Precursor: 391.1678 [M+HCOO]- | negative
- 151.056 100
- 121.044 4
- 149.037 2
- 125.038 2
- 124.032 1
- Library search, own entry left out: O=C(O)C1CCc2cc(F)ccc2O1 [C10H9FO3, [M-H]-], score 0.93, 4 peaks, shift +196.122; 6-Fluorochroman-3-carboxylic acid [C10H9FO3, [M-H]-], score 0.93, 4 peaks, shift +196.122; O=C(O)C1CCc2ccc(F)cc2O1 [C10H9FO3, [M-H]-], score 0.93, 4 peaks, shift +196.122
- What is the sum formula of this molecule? C19H23FN2O3
- How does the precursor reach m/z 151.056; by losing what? C11H16N2O4
- SMILES: Cc1c(CNC(=O)NC2CCOC(C3CC3)C2)oc2ccc(F)cc12
- MS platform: Bruker timsTOF Pro 2
- Collision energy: 60 eV
- CCS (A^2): 198.0
